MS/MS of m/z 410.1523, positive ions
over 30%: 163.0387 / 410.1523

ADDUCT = [M+H]+
FORMULA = C22H23N3O3S
FRAGMENTS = 163.0387 C9H7O3+
GROUPS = amide; benzene ring; piperazine; thiazole
SMILES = Cc1cc(C)c2sc(N3CCN(C(=O)c4ccc5c(c4)OCCO5)CC3)nc2c1
INSTRUMENT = Orbitrap ID-X
COLLISION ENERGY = NCE 20%
